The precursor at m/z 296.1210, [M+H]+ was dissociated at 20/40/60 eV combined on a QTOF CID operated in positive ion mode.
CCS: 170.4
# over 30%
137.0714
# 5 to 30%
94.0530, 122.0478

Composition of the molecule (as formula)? C14H15F2N3O2. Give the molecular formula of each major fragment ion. 137.0714 C7H9N2O+, 122.0478 C6H6N2O+, 94.0530 C5H6N2+. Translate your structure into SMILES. COc1c(F)cc(NC(=O)c2cc(C(C)C)[nH]n2)cc1F. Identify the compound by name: N-(3,5-difluoro-4-methoxyphenyl)-5-(propan-2-yl)-1H-pyrazole-3-carboxamide.
